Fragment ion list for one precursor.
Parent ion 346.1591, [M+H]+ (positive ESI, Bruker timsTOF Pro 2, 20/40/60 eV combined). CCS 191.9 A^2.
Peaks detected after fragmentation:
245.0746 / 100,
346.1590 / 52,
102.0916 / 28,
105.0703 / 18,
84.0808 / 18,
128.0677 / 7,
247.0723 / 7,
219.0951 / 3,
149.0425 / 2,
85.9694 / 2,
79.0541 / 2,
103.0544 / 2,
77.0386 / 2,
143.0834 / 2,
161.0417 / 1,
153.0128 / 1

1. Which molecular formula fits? C18H23N3O2S
2. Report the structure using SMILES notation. Cc1cccc(Cc2sc(NC(=O)N3CCC(O)CC3)nc2C)c1
